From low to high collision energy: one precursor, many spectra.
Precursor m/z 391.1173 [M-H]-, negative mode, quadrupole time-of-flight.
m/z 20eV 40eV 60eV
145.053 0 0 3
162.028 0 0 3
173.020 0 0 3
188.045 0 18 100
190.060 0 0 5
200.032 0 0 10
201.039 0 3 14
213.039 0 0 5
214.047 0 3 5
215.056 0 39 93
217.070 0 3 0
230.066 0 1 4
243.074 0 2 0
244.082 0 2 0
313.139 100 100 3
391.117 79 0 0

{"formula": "C14H19F3N6O2S", "smiles": "Cc1c(NCC2CCCN2S(C)(=O)=O)nn2c(C(F)(F)F)nnc2c1C"}
